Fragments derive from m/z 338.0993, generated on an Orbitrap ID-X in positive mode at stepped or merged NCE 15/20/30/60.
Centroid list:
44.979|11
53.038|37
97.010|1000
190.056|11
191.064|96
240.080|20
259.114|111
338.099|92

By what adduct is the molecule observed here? [M+H]+. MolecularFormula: C15H19N3O2S2. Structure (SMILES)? c1(S(C)(=O)=O)ccc(N2CCN(Cc3cccs3)CC2)nc1.
